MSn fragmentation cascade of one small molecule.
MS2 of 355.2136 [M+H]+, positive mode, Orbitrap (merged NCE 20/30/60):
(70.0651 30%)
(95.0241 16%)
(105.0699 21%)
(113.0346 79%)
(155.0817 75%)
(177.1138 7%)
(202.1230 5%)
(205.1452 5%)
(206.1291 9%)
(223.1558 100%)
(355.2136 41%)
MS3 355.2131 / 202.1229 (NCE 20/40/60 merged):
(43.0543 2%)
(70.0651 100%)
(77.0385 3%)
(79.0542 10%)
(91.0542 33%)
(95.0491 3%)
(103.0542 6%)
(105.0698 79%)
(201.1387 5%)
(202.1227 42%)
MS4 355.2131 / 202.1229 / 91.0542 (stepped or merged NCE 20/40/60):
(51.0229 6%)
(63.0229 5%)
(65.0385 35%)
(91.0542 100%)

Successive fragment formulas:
C20H27N4O2+, minus C7H11N3O gives C13H16NO+, minus C6H9NO gives C7H7+
1. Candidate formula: C20H26N4O2
2. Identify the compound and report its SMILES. CC(C)n1cnc(C(=O)NC2CCN(C(=O)CCc3ccccc3)C2)c1
